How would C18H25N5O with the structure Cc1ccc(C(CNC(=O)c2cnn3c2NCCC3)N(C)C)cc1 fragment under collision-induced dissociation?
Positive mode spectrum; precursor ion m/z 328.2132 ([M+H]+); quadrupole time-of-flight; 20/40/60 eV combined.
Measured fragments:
strong (>30%): 150.0670 [C7H8N3O+]
medium (5-30%): 122.0354 [C5H4N3O+] 283.1560 [C16H19N4O+]
weak (<5%): 328.2138 [C18H26N5O+]
Collision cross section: 185.6
